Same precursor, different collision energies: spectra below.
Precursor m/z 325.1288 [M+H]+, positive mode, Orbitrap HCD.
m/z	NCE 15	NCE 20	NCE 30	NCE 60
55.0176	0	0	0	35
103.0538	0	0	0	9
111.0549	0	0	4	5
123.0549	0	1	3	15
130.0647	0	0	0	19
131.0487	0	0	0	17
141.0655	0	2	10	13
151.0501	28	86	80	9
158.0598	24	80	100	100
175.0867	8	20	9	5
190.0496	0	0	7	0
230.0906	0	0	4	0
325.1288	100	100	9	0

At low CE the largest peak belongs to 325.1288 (C17H17N4O3+); by high CE, 158.0598 (C10H8NO+) is largest.
{"fragments": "175.0867 C10H11N2O+, 158.0598 C10H8NO+, 151.0501 C7H7N2O2+, 130.0647 C9H8N+, 123.0549 C6H7N2O+, 55.0176 C3H3O+", "formula": "C17H16N4O3", "smiles": "Cc1cc(=O)n(CC(=O)NCc2ccc(-c3ccoc3)nc2)cn1"}
